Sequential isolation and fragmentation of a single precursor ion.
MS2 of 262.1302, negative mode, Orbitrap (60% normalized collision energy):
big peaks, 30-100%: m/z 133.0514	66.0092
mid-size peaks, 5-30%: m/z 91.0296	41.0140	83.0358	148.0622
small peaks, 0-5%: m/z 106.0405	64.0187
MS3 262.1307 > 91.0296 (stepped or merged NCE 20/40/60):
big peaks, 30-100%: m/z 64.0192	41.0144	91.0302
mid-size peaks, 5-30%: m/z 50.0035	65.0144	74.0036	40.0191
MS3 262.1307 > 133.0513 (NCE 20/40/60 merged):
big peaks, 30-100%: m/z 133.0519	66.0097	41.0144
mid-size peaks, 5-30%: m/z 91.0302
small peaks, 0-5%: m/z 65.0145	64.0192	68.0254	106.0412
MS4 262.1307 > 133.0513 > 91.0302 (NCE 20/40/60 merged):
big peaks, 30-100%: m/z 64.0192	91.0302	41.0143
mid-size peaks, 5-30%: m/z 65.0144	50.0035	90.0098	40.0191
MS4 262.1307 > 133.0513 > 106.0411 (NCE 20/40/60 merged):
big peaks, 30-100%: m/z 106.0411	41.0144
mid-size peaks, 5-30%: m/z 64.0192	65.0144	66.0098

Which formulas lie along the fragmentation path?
C12H16N5O2- -(C6H11NO2)-> C6H5N4- -(CH2N2)-> C5H3N2-
C12H16N5O2- -(C6H11NO2)-> C6H5N4- -(CHN)-> C5H4N3-
1. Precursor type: [M-H]-
2. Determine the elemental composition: C12H17N5O2
3. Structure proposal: CCCCC(Nc1cc(C)nc2ncnn12)C(=O)O
